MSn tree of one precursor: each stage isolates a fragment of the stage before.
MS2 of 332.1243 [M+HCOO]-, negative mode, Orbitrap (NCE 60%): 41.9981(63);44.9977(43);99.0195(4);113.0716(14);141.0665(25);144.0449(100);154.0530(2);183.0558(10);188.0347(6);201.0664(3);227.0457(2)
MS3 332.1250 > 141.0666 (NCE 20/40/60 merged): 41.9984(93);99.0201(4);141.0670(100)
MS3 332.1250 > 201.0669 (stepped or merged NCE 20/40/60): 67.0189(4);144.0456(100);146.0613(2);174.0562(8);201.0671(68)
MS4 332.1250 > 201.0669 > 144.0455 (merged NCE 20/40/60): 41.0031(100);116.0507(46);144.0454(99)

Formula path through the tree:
C16H18N3O5- -(C10H9NO3)-> C6H9N2O2-
C16H18N3O5- -(C5H9NO3)-> C11H9N2O2- -(C2H3NO)-> C9H6NO-
{"formula": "C15H17N3O3", "smiles": "CC(C)NC(=O)CNC(=O)c1ccnc(-c2ccco2)c1"}
